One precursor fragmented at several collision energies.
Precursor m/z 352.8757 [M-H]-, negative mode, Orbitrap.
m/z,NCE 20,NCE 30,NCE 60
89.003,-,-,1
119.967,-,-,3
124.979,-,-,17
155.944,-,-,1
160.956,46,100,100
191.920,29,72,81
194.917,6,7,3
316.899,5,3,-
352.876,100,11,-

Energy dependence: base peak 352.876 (C12H5Cl4O2S-) at low CE -> 160.956 (C6H3Cl2O-) at high CE.
Which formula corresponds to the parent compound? C12H6Cl4O2S. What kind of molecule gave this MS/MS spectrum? Organosulfur compounds > Thioethers > Aryl thioethers. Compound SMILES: Oc1c(Cl)cc(Cl)cc1Sc1cc(Cl)cc(Cl)c1O. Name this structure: bithionol.
